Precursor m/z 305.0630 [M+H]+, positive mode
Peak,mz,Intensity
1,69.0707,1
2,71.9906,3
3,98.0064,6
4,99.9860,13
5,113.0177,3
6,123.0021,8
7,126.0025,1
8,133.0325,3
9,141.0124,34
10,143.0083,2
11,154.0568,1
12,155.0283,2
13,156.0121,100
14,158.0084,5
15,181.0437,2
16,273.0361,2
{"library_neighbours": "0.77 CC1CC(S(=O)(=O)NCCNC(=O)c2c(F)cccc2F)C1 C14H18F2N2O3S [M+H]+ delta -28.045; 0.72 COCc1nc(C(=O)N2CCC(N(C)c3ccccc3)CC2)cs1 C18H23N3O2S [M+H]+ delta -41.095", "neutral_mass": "304.0551", "candidate_formulas": "C17H6F2N4 (-1.1 ppm), C11H16N2O4S2 (+1.9 ppm), C7H12F3N4O4P (+3.0 ppm); 71 CHNOPSFCl formulas within 10 ppm", "formula": "C11H16N2O4S2", "smiles": "COCc1nc(C(=O)NC2(C)CCS(=O)(=O)C2)cs1", "instrument": "Bruker timsTOF Pro 2", "collision_energy": "40 eV", "ccs": "167.0"}
